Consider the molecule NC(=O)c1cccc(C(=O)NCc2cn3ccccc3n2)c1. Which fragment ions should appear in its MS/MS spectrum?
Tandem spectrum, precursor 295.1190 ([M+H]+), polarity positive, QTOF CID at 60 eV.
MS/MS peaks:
65.039(3%), 74.015(3%) [C6H2+], 75.023(16%) [C6H3+], 78.034(33%), 90.034(2%) [C6H4N+], 92.050(21%) [C6H6N+], 103.018(20%) [C7H3O+], 105.045(100%), 120.044(5%) [C7H6NO+], 131.061(61%) [C8H7N2+], 148.040(4%) [C8H6NO2+]
Ion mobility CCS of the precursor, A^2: 173.9
